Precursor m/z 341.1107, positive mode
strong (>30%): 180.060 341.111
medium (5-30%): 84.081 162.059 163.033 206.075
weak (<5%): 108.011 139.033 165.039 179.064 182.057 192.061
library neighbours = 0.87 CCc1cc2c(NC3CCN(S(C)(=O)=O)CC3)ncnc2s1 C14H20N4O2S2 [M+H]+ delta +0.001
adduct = [M+H]+
candidate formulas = C16H15F3N2O3 (-0.2 ppm), C14H12N8O3 (+0.6 ppm), C14H20N4O2S2 (+1.9 ppm), C9H21ClF3N4O2P (-2.5 ppm), C16H18ClF5 (+5.0 ppm); 89 CHNOPSFCl formulas within 10 ppm
formula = C14H20N4O2S2
fragments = 206.075 C10H12N3S+, 180.060 C8H10N3S+, 163.033 C8H7N2S+, 162.059 C6H12NO2S+, 84.081 C5H10N+
diagnostic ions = 84.081 = tetrahydropyridinium (piperidine type)
rdbe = 7
groups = sulfonamide; piperidine; thiophene; pyrimidine
smiles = Cc1nc(NC2CCN(S(C)(=O)=O)CC2)c2c(C)csc2n1
instrument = Bruker timsTOF Pro 2
collision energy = 20/40/60 eV combined
ccs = 176.0
